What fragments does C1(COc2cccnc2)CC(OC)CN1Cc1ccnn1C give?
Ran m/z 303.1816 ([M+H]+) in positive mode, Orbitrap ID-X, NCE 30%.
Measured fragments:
|Product m/z|norm. int.|Ion|
|---:|---:|---:|
|95.060|100.0|C5H7N2+|
|125.096|2.7||
|176.118|3.8|C10H14N3+|
|190.097|8.9|C10H12N3O+|
|208.144|7.9|C11H18N3O+|
